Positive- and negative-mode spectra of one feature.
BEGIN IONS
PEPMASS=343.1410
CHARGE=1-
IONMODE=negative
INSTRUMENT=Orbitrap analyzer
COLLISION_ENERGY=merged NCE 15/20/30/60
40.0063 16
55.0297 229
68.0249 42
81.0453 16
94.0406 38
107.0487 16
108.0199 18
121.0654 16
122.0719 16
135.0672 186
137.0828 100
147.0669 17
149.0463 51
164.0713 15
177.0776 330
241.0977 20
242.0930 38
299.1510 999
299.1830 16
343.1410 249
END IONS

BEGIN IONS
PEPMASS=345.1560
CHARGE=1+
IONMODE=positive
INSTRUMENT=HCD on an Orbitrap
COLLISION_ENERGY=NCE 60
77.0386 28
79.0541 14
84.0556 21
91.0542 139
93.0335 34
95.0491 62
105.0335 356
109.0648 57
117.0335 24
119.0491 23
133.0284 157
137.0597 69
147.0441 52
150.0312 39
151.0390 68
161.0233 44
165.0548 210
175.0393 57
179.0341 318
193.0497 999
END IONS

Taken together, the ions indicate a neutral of 344.1483 from 343.1410 as [M-H]-, 344.1487 from 345.1560 as [M+H]+.
{"formula": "C17H20N4O4", "fragments": "from the [M+H]+ precursor, 193.0497 C10H9O4+; 179.0341 C9H7O4+; 165.0548 C9H9O3+; 133.0284 C8H5O2+; 105.0335 C7H5O+", "smiles": "c1c(C(=O)N2CCCC2c2nncn2C)c(C)cc(OC)c1C(=O)O"}
